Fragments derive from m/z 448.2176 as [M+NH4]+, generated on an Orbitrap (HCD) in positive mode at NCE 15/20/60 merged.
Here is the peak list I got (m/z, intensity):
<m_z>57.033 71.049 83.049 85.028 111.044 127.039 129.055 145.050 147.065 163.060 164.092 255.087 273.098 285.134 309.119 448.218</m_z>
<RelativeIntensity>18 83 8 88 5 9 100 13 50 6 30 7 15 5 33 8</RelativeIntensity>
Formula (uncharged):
C20H30O10
Molecular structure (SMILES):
CC1OC(OCC2OC(OCCc3ccccc3)C(O)C(O)C2O)C(O)C(O)C1O
Name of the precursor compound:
2-Phenylethyl D-rutinoside
